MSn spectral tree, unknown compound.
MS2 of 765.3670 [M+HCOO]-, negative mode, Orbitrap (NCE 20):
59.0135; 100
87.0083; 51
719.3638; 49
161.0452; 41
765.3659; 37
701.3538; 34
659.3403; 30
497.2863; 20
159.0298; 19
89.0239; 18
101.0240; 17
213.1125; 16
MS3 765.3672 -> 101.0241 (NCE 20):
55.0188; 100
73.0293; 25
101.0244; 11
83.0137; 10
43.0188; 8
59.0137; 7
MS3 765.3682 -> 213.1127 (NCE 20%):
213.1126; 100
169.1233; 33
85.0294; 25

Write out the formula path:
C39H57O15- -(C35H52O12)-> C4H5O3-
C39H57O15- -(C28H40O11)-> C11H17O4-
Formula: C38H56O13
Np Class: Terpenoids / Triterpenoids / Cucurbitane triterpenoids
Smiles: CC(=O)OC(C)(C)C=CC(=O)C(C)(O)C1C(O)CC2(C)C3CC=C4C(CC(OC5OC(CO)C(O)C(O)C5O)C(=O)C4(C)C)C3(C)C(=O)CC12C
Name: Arvenin I
Main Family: Cucurbitaceae
